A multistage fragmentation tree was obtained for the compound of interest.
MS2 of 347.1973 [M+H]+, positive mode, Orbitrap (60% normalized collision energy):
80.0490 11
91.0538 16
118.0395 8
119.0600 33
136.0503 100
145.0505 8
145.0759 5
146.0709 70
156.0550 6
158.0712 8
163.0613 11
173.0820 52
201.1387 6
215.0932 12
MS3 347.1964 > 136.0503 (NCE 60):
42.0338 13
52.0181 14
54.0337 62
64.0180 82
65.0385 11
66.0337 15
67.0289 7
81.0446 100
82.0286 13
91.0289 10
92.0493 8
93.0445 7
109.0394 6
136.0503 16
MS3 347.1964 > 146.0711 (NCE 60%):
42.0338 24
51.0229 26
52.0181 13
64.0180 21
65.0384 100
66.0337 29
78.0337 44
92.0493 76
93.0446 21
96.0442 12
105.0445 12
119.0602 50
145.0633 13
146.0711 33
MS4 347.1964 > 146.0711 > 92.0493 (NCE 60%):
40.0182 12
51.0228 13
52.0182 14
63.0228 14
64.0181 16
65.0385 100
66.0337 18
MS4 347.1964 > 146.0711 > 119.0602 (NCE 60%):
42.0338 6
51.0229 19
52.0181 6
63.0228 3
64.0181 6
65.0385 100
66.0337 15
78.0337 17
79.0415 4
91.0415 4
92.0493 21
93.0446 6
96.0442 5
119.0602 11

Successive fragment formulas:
C20H23N6+ -(C12H15N3)-> C8H8N3+ -(C2H2N2)-> C6H6N+
C20H23N6+ -(C12H15N3)-> C8H8N3+ -(CHN)-> C7H7N2+
Formula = C20H22N6
Name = 2-tert-butyl-1-(1-{pyrazolo[1,5-a]pyrazin-4-yl}azetidin-3-yl)-1H-1,3-benzodiazole
Smiles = n12ccnc(N3CC(n4c(C(C)(C)C)nc5ccccc54)C3)c1ccn2
